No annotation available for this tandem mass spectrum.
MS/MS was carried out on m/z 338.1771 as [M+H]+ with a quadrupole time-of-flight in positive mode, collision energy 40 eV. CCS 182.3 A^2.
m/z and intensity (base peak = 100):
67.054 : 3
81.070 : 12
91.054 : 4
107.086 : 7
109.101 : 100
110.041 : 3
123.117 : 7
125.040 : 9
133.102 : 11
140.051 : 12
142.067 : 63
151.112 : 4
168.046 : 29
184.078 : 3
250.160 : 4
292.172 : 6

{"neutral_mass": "337.1689", "precursor_ion": "C18H25FNO4+", "fragments": "168.046 C8H7FNO2+; 142.067 C7H9FNO+; 140.051 C7H7FNO+; 125.040 C7H6FO+; 123.117 C9H15+; 109.101 C8H13+; 107.086 C8H11+; 81.070 C6H9+", "formula": "C18H24FNO4", "rdbe": "7", "groups": "carboxylic acid; amide; methoxy; benzene ring; aryl fluoride", "smiles": "COc1cc(F)cc(NC(=O)C(C)(CC(=O)O)C2CCCCC2)c1"}
